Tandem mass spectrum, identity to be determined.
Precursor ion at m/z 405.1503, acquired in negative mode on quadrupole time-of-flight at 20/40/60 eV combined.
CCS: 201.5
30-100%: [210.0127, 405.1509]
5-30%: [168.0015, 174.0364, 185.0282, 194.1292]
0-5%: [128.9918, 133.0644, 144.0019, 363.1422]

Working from [M-H]-: M = 405.1503 + 1.0073 = 406.1576 Da.
Mass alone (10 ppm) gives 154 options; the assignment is C20H24ClFN4O2, error +1.0 ppm, RDBE 10.
Can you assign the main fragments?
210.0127 C10H6ClFNO-, loss of C10H17N3O
194.1292 C10H16N3O-, loss of C10H7ClFNO
185.0282 C8H7ClFN2-, loss of C12H16N2O2
174.0364 C10H5FNO-, loss of C10H18ClN3O
168.0015 C8H4ClFN-, loss of C12H19N3O2
144.0019 C6H4ClFN-, loss of C14H19N3O2
The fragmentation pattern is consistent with c1(C)nn(C(C)C)c(C)c1CC(=O)NC1CC(=O)N(c2ccc(Cl)c(F)c2)C1, formula C20H24ClFN4O2.
